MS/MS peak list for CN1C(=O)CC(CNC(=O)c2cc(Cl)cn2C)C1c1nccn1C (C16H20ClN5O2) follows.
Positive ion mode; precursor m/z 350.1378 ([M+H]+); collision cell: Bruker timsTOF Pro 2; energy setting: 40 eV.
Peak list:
83.062:259[C4H7N2+] 110.061:999[C6H8NO+] 121.077:132[C7H9N2+] 142.006:674[C6H5ClNO+] 149.072:256[C8H9N2O+] 161.071:92[C9H9N2O+] 180.114:124[C9H14N3O+] 204.078:90
Collision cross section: 185.5
